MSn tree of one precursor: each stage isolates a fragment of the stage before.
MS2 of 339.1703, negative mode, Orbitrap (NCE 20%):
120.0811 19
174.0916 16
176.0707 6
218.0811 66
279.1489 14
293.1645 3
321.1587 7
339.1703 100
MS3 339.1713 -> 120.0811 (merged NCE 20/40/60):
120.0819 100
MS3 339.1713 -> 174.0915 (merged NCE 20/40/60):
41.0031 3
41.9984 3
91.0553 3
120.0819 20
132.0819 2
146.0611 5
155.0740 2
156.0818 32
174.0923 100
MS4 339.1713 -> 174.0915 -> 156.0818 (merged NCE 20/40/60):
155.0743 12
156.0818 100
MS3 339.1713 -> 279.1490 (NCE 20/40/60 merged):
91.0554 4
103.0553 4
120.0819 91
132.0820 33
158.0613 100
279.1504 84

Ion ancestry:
C20H23N2O3- -(C12H13NO3)-> C8H10N-
C20H23N2O3- -(C9H11NO2)-> C11H12NO- -(H2O)-> C11H10N-
C20H23N2O3- -(C2H4O2)-> C18H19N2O-
- Determine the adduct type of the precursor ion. [M-H]-
- Candidate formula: C20H24N2O3
- Deduced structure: Cc1ccc(C)c(NC(=O)CC(NCCc2ccccc2)C(=O)O)c1
